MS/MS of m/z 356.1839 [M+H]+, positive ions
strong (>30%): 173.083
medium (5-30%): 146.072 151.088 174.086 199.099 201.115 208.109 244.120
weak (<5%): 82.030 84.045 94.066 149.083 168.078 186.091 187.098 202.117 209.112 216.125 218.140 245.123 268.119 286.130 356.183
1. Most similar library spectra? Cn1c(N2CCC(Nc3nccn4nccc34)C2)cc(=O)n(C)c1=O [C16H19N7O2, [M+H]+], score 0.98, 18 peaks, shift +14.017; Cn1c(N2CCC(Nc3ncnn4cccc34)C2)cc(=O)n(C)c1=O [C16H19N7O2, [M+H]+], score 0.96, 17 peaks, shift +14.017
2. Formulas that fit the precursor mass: C22H26FNS (-1.1 ppm), C16H34ClNOS2 (-1.2 ppm), C19H24F3NO2 (+2.0 ppm), C17H21N7O2 (+2.7 ppm), C15H31FNO3PS (+5.6 ppm); 45 CHNOPSFCl formulas within 10 ppm
3. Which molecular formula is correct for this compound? C17H21N7O2
4. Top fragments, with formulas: 208.109 C10H14N3O2+; 201.115 C11H13N4+; 199.099 C11H11N4+; 173.083 C9H9N4+; 146.072 C8H8N3+
5. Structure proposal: Cc1cn2nccc2c(NC2CCN(c3cc(=O)n(C)c(=O)n3C)C2)n1
6. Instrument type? Bruker timsTOF Pro 2
7. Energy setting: 40 eV
8. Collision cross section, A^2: 184.4
